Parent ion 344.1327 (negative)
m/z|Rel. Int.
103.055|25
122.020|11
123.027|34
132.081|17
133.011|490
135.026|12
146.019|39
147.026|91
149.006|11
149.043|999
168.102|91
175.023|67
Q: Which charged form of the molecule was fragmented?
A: [M-H]-
Q: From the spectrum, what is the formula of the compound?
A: C19H23NO3S
Q: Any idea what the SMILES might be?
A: OC(=O)C1CCN(C(=O)C2CCSc3ccccc32)C2CCCC12
Q: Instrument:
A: Bruker timsTOF Pro 2
Q: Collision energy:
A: 60 eV
Q: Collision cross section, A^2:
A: 188.5
